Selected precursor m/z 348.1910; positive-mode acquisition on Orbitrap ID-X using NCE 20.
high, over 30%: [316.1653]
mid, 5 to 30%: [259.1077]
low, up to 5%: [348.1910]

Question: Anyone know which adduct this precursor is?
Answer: [M+H]+
Question: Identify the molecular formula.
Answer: C18H25N3O4
Question: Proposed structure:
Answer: CCCCCn1c(=O)[nH]c2cc(C(=O)NCCCOC)ccc2c1=O
